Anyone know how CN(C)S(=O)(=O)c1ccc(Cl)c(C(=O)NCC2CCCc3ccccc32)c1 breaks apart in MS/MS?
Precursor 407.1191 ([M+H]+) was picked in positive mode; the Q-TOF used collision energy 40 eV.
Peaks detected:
> 30 % at m/z 145.1016 [C11H13+].
5–30 % at m/z 91.0547 [C7H7+]; 105.0704 [C8H9+]; 117.0703 [C9H9+]; 130.0786 [C10H10+]; 138.9950 [C7H4ClO+]; 202.9570 [C7H4ClO3S+]; 245.9994 [C9H9ClNO3S+].
≤ 5 % at m/z 115.0546 [C9H7+]; 143.0866 [C11H11+]; 154.9900.
Collision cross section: 188.8
